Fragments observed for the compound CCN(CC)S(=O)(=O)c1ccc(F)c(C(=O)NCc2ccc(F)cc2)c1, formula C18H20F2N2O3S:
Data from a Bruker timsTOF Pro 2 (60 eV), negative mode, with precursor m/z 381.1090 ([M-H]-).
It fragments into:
major [over 30%] | 63.9623,64.9703,94.0222,110.0176,136.0441
moderate [5 to 30%] | 64.9735,157.9837
minor [up to 5%] | 118.0653
